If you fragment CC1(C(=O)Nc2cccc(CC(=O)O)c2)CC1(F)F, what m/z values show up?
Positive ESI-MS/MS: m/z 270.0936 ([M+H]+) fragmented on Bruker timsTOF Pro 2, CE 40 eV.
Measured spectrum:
146.097 100
174.093 81
161.066 67
156.082 62
131.074 48
176.088 43
157.089 42 C11H11N+
146.059 40 C9H8NO+
159.067 33 C10H9NO+
129.071 32
202.087 25
130.067 23
Ion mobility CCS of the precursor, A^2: 156.5
